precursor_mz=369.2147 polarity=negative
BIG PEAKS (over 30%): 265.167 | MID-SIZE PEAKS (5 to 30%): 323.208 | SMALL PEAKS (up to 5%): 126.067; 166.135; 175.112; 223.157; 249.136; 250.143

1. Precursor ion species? [M+HCOO]-
2. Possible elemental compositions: C16H28N4O3 (+1.1 ppm), C12H24N10O (+9.4 ppm), C16H33FO3S (+9.4 ppm); 17 CHNOPSFCl formulas within 10 ppm
3. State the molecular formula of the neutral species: C16H28N4O3
4. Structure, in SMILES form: Cn1nc(CC2CCCCC2NC(=O)CC(C)(C)O)n(C)c1=O
5. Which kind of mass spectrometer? Bruker timsTOF Pro 2
6. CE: 20/40/60 eV combined
7. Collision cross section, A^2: 189.4
